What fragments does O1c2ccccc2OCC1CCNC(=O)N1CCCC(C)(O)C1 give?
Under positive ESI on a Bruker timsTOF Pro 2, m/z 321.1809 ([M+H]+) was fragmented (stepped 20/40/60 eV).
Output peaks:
S [above 30% of base peak]: 98.0969 [C6H12N+]	303.1711 [C17H23N2O3+] | M [5-30%]: 96.0445 [C5H6NO+]	124.0762 [C7H10NO+]	142.0872 [C7H12NO2+]	321.1816 [C17H25N2O4+] | W [below 5%]: 70.0657 [C4H8N+]	79.0544 [C6H7+]	81.0702 [C6H9+]	96.0812 [C6H10N+]	116.1076 [C6H14NO+]	121.0289 [C7H5O2+]	135.0445 [C8H7O2+]	180.1024 [C10H14NO2+]
